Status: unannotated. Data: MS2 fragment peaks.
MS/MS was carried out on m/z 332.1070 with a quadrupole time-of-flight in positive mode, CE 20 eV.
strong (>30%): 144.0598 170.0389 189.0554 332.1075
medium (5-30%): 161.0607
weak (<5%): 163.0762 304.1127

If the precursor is [M+H]+, then M = 332.1070 - 1.0073 = 331.0997 Da.
Filtering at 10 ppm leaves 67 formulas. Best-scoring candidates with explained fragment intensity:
C9H17N9OS2 -0.1 ppm, 100%
C10H16F3N3O6 +1.8 ppm, 100%
C16H17N3O3S +2.0 ppm, 100%
Fragment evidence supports C16H17N3O3S and C9H17N9OS2 equally; accepted formula C16H17N3O3S at +2.0 ppm with RDBE 10.
The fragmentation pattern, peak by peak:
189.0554 C11H9O3+, loss of C5H9N3S
170.0389 C6H8N3OS+, loss of C10H10O2
161.0607 C10H9O2+, loss of C6H9N3OS
144.0598 C5H10N3S+, loss of C11H8O3
Best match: COc1ccc2occ(CC(=O)Nc3nnc(C(C)C)s3)c2c1 [C16H17N3O3S]
